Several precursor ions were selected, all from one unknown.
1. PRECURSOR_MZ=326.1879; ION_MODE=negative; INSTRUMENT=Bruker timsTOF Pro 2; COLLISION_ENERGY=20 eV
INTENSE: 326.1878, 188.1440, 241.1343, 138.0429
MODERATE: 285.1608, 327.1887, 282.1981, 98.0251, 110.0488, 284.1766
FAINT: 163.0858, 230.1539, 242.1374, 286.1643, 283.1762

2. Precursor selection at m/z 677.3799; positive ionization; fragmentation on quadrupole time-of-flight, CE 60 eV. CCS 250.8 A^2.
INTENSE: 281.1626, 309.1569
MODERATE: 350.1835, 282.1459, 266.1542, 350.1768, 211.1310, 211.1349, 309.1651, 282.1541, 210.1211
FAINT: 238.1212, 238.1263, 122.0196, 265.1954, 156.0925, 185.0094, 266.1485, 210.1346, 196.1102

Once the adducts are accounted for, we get 327.1952 from 326.1879 as [M-H]-, 327.1953 from 677.3799 as [2M+Na]+.
FORMULA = C19H25N3O2
FRAGMENTS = from the [2M+Na]+ precursor, 350.1835 C19H25N3NaO2+, 238.1212 C14H17NNaO+, 196.1102 C12H15NNa+, 156.0925 C12H12+
SMILES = Cc1noc(C)c1NC(=O)N1CCCC(C)(c2ccccc2)CC1
